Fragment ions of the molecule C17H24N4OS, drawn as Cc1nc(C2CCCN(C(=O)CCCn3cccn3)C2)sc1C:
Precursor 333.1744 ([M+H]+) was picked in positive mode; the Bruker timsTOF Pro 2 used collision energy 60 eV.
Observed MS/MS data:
126.0377 100 C6H8NS+
138.0920 53 C8H12NO+
180.0849 46 C10H14NS+
152.0531 37 C8H10NS+
109.0765 36 C6H9N2+
151.0459 36 C8H9NS+
165.0609 35 C9H11NS+
164.0533 31 C9H10NS+
69.0338 27 C4H5O+
168.0849 24 C9H14NS+
70.0653 23 C4H8N+
86.0185 21
166.0667 19
140.0532 19 C7H10NS+
178.0688 19 C10H12NS+
137.0714 18 C7H9N2O+
114.0375 14 C5H8NS+
223.0906 13 C11H15N2OS+
265.1370 12 C14H21N2OS+
152.1077 10 C9H14NO+
